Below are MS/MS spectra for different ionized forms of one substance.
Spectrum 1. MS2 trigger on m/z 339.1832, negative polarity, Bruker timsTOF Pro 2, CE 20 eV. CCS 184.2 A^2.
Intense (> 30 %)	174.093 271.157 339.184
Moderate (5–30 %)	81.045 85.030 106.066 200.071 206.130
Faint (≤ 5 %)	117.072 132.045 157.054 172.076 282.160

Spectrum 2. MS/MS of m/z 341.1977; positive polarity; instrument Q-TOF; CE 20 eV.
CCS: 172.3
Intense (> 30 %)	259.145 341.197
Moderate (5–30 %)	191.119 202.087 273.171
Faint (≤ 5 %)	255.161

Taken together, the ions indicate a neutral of 340.1905 from 339.1832 as [M-H]-; 340.1904 from 341.1977 as [M+H]+.
Q: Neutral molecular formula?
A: C19H24N4O2
Q: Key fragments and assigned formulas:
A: from the [M-H]- precursor, 271.157 C15H19N4O-; 200.071 C12H10NO2-; 174.093 C11H12NO-; 106.066 C7H8N-; 81.045 C4H5N2-
Q: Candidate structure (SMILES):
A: Cc1nccn1CCCNC(=O)c1ccccc1N(C)C(=O)C1CC1
